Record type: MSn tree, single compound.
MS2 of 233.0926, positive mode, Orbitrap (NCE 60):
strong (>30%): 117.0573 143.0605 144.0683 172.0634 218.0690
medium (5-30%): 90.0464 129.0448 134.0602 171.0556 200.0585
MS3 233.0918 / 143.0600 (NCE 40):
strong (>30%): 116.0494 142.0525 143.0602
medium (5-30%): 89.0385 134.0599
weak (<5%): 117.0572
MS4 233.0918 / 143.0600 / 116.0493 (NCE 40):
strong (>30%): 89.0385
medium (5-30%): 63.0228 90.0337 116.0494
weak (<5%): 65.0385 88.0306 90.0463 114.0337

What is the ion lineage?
C12H13N2O3+, minus C3H6O3 gives C9H7N2+, minus CHN gives C8H6N+
adduct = [M+H]+
formula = C12H12N2O3
smiles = COc1ccc(C)cc1-n1cnc(C(=O)O)c1
